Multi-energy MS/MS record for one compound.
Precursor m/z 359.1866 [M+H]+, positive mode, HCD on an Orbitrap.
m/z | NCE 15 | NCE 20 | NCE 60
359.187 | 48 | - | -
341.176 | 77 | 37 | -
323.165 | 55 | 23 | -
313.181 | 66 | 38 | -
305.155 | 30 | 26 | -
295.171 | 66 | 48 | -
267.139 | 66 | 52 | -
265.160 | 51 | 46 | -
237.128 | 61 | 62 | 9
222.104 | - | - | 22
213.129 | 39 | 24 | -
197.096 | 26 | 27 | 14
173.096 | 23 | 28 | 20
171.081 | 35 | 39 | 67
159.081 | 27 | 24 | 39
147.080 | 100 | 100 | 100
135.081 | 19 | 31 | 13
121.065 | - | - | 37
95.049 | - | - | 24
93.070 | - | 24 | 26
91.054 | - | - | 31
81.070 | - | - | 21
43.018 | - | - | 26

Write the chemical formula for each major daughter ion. 341.176 C21H25O4+, 323.165 C21H23O3+, 313.181 C20H25O3+, 305.155 C21H21O2+, 295.171 C20H23O2+, 267.139 C18H19O2+, 265.160 C19H21O+, 237.128 C17H17O+. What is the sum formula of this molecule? C21H26O5. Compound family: Hydroxysteroids. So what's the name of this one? prednisone. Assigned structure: O=C1C=CC2(C)C(=C1)CCC1C2C(=O)CC2(C)C1CCC2(O)C(=O)CO.
